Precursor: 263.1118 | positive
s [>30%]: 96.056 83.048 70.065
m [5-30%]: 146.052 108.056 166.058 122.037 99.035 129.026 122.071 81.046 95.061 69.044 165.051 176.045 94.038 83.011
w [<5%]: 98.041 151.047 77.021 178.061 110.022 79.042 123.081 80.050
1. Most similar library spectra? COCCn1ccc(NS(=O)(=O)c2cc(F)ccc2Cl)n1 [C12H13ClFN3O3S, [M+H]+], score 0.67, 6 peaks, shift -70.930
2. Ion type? [M+H]+
3. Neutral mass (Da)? 262.1041
4. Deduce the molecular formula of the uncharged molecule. C10H13F3N4O
5. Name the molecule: 2-(cyclopropylamino)-N-[1-(2,2,2-trifluoroethyl)-1H-pyrazol-3-yl]acetamide
6. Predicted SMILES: O=C(CNC1CC1)Nc1ccn(CC(F)(F)F)n1
7. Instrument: Bruker timsTOF Pro 2
8. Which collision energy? 60 eV
9. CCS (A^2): 153.5
